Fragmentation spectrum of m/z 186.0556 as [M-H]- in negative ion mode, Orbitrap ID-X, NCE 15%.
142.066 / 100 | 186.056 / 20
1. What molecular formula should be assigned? C11H9NO2
2. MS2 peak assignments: 142.066 C10H8N-
3. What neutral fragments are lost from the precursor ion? CO2 (carbon dioxide) to 142.066
4. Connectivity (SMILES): OC(=O)c1cnc2ccccc2c1C
